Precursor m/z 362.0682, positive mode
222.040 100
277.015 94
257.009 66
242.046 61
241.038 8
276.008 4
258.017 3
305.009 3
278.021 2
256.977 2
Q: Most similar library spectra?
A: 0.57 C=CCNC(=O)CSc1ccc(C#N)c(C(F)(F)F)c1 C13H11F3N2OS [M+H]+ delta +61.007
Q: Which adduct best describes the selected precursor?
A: [M+H]+
Q: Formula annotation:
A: C15H12ClF4N3O
Q: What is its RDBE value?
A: 9
Q: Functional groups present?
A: amide, benzene ring, imidazole, trifluoromethyl, aryl fluoride, aryl chloride
Q: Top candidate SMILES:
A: Cn1cc(C(F)(F)F)nc1-c1cc(C(=O)NC2CC2)c(Cl)cc1F
Q: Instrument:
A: Orbitrap ID-X
Q: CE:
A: NCE 60
